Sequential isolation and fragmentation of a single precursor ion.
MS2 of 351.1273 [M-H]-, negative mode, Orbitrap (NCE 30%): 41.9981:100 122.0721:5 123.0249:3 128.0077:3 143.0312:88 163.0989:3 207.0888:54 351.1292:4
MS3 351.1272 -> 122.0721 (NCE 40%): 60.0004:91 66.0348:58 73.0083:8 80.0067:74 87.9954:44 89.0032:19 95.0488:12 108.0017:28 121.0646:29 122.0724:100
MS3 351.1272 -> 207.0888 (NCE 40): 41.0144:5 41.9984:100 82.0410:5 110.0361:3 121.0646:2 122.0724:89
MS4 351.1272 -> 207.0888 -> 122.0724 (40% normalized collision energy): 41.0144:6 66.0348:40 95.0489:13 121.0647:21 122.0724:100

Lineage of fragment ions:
C16H17F2N4O3- -(C10H9F2NO3)-> C6H8N3-
C16H17F2N4O3- -(C7H6F2O)-> C9H11N4O2- -(C3H3NO2)-> C6H8N3-
- what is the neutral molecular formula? C16H18F2N4O3
- Candidate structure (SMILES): COc1ccc(F)c(C(=O)NCC2CCC(c3n[nH]c(C)n3)O2)c1F
